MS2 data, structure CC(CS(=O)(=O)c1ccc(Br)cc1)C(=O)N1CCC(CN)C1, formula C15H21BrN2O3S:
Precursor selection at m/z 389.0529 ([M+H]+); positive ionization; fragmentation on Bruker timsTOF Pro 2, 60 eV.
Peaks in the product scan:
84.0817; 15% = C5H10N+ / 96.0038; 29% = C5H4S+ / 101.1087; 4% = C5H13N2+ / 154.9505; 29% = C6H4Br+ / 174.9216; 38% = C5H4BrS+ / 182.9551; 8% / 202.9164; 100% = C6H4BrOS+
CCS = 183.4
